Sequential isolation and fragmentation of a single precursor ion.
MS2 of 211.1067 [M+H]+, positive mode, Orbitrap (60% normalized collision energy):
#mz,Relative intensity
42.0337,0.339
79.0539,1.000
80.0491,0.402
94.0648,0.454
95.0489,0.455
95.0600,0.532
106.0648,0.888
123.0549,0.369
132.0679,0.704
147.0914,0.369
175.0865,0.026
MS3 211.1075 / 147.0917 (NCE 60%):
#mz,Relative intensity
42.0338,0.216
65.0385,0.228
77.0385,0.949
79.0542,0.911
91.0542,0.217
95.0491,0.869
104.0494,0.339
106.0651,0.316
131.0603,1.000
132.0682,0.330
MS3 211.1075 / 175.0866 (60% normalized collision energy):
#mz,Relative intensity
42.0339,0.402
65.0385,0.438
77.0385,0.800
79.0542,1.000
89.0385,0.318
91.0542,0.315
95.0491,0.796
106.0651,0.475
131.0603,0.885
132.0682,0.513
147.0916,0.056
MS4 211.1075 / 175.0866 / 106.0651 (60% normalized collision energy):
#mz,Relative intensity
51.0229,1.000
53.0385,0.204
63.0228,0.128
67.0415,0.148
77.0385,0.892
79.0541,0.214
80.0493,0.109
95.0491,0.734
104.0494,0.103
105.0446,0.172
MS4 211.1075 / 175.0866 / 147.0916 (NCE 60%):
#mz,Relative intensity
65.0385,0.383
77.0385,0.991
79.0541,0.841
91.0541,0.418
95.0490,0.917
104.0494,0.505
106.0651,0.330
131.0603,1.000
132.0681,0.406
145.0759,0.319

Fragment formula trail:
C10H15N2O3+, minus CH4O3 gives C9H11N2+
C10H15N2O3+, minus H4O2 gives C10H11N2O+, minus C3H3NO gives C7H8N+
C10H15N2O3+, minus H4O2 gives C10H11N2O+, minus CO gives C9H11N2+
From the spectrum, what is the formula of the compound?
C10H14N2O3
2D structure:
Cn1cc(C(=O)O)c(C2CCOCC2)n1
